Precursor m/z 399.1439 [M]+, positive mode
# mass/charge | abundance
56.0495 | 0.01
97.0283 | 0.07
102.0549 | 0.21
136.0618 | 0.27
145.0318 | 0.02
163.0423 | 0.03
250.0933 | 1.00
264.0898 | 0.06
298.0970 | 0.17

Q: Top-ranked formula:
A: C15H23N6O5S+
Q: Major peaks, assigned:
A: 298.0970 C11H16N5O3S+; 250.0933 C10H12N5O3+; 136.0618 C5H6N5+; 102.0549 C4H8NO2+; 97.0283 C5H5O2+
Q: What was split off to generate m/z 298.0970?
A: C4H7NO2
Q: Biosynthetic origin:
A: Carbohydrates / Nucleosides
Q: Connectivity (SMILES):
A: C[S+](CCC(N)C(=O)O)CC1OC(n2cnc3c(N)ncnc32)C(O)C1O
Q: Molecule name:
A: S-adenosyl-L-methionine
Q: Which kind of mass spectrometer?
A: Orbitrap ID-X
Q: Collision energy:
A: NCE 20%
